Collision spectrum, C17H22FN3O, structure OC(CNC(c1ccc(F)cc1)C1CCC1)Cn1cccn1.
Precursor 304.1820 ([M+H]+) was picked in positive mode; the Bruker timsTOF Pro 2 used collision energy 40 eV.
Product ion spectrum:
m/z:
109.045,125.071,163.092
INTENSITY:
100,8,3
ion:
C7H6F+,C6H9N2O+,C11H12F+
Collision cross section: 170.0
